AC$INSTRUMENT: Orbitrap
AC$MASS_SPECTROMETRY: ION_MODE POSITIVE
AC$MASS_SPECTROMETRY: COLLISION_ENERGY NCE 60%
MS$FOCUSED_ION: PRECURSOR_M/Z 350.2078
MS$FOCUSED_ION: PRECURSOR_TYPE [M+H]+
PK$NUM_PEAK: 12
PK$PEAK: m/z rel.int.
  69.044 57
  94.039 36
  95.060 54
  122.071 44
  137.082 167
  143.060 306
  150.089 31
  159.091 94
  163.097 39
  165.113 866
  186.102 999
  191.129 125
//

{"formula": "C19H23N7", "smiles": "CCNc1ccnc(N2CCN(c3nc4ccccc4nc3C)CC2)n1"}
